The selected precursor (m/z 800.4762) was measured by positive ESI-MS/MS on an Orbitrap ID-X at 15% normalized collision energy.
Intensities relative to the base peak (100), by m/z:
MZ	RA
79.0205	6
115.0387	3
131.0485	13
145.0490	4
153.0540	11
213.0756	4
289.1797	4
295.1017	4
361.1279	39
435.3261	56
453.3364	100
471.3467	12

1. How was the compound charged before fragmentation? [M+NH4]+
2. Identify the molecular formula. C41H66O14
3. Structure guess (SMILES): CC(=CCCC(C)C1CC(O)C2(C)C3CCC4C(C)(C)C(OC5OCC(O)C(O)C5OC5OC(CO)C(O)C(O)C5O)CCC45CC35CC(O)C12C)C(=O)O
